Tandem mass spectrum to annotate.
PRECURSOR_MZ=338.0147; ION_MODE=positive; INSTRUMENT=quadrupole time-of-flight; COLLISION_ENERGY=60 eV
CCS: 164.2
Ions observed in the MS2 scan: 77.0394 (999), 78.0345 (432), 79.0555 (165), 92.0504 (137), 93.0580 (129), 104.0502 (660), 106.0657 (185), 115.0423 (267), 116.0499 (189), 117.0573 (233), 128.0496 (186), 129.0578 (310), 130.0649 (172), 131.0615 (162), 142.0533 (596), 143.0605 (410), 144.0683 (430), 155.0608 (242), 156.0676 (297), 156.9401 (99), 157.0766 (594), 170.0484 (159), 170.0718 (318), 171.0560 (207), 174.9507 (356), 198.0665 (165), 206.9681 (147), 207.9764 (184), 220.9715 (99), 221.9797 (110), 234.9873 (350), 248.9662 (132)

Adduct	[M+H]+
Neutral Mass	337.0062
Fragments	144.0683 C9H8N2+, 142.0533 C9H6N2+, 104.0502 C7H6N+, 78.0345 C5H4N+, 77.0394 C6H5+
Diagnostic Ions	77.0394 = phenyl
Formula	C13H12BrN3O3
Rdbe	9
Groups	ester, methoxy, aniline nitrogen, benzene ring, pyrimidine, aryl bromide
Smiles	COC(=O)CNc1cccc(Oc2ncc(Br)cn2)c1
